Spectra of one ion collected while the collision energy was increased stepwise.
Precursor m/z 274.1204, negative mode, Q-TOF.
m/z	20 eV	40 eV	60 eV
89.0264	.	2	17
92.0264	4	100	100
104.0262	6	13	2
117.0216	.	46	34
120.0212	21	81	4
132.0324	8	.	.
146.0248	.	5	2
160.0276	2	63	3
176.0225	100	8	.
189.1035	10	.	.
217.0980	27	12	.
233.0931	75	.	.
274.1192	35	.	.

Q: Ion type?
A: [M-H]-
Q: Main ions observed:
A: 117.0216 C7H3NO-; 92.0264 C4H2N3-
Q: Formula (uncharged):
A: C14H17N3O3
Q: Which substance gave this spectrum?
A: N-(4-methyl-1,2,5-oxadiazol-3-yl)-4-(2-methylpropoxy)benzamide
Q: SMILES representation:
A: Cc1nonc1NC(=O)c1ccc(OCC(C)C)cc1
